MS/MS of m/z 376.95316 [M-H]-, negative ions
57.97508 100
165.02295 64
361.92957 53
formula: C14H11BrN4S2
neutral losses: CH3 (a methyl radical) to 361.92957
rdbe: 11
smiles: n1c(-c2ccc(Br)cc2)csc1Nc1ncc(SC)cn1
instrument: Orbitrap ID-X
collision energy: NCE 45
